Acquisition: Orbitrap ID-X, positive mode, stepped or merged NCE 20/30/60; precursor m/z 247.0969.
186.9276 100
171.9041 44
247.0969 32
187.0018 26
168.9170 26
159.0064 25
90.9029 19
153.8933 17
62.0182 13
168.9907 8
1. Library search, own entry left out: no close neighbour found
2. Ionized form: [M+H-H2O]+
3. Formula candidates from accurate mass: C14H16O5 (+1.6 ppm), C15H20S2 (-1.7 ppm), C8H9FN10 (+2.3 ppm), C15H12N4O (-3.5 ppm), C9H17ClN4O3 (+4.8 ppm); 11 CHNOPSFCl formulas within 5 ppm
4. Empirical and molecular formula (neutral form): C14H16O5
5. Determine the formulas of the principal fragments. 159.0064 C9H3O3+
6. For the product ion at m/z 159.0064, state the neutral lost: C5H12O
7. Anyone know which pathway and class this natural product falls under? Shikimates and Phenylpropanoids > Coumarins
8. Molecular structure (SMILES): CC(C)(O)C(O)Cc1cc2ccc(=O)oc2cc1O
9. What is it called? (+)-Peusedanol
